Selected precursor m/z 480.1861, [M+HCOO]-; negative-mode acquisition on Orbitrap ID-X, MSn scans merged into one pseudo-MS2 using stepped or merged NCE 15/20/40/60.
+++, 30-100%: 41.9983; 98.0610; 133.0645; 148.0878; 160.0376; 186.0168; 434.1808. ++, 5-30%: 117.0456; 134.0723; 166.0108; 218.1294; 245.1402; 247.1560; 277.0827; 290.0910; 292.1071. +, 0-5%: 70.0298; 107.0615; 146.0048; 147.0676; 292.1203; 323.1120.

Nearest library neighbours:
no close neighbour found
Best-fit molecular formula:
C21H24F3N5O2
What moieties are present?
amide; urea; benzene ring; imidazole; trifluoromethyl
Report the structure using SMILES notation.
Cn1c(CNC(=O)C2CCC2)nc2c1CN(C(=O)Nc1ccc(C(F)(F)F)cc1)CC2
